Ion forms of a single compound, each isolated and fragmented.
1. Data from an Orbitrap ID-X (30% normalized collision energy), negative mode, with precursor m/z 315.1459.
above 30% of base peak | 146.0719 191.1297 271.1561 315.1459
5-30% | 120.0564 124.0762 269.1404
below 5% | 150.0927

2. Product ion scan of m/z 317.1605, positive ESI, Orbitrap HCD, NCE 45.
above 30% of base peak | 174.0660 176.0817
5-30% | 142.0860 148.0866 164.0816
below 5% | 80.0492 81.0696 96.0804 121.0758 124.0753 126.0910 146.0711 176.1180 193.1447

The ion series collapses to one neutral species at 316.1532 from 315.1459 as [M-H]-, 316.1532 from 317.1605 as [M+H]+.
Formula: C16H20N4O3
Fragments: from the [M-H]- precursor, 271.1561 C15H19N4O-, 269.1404 C15H17N4O-, 191.1297 C10H15N4-, 146.0719 C8H8N3-, 124.0762 C7H10NO-
Smiles: Cc1nn(C)c2ncc(C(=O)N3CCCC(CC(=O)O)C3)cc12
Name: 2-(1-{1,3-dimethyl-1H-pyrazolo[3,4-b]pyridine-5-carbonyl}piperidin-3-yl)acetic acid
